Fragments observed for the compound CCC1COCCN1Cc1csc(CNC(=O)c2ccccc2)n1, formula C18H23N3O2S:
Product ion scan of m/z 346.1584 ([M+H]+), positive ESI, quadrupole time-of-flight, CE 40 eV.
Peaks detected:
strong (>30%): 105.0340 [C7H5O+]
medium (5-30%): 134.0607 [C8H8NO+] 231.0595 [C12H11N2OS+]
weak (<5%): 77.0386 [C6H5+] 98.0062 [C4H4NS+]
